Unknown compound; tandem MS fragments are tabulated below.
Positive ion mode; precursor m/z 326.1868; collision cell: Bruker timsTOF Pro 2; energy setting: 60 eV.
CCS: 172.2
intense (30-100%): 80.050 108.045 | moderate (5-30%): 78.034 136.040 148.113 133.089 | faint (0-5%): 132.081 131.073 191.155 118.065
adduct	[M+H]+
formula	C19H23N3O2
smiles	Cc1cccc(N2CCN(C(=O)Cn3ccccc3=O)CC2)c1C
